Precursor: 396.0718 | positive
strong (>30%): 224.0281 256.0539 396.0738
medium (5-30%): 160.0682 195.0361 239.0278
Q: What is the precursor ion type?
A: [M+H]+
Q: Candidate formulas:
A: C18H13ClF3N3O2 (-0.8 ppm), C20H13NO8 (+1.0 ppm), C20H12F2N3O2P (+2.5 ppm); 96 CHNOPSFCl formulas within 5 ppm
Q: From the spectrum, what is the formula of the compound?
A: C18H13ClF3N3O2
Q: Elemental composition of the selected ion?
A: C18H14ClF3N3O2+
Q: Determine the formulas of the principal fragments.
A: 256.0539 C12H12ClFNO2+, 239.0278 C12H9ClFO2+
Q: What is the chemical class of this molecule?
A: Pyrimidines and pyrimidine derivatives
Q: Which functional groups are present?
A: ester; methoxy; benzene ring; pyridine; aryl fluoride; aryl chloride
Q: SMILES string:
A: c1(F)cnc(C2=NC(c3ccc(F)cc3Cl)C(C(=O)OC)=C(C)N2)c(F)c1
Q: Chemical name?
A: Bay 41-4109 racemate
Q: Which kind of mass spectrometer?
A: Orbitrap ID-X
Q: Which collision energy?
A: NCE 20
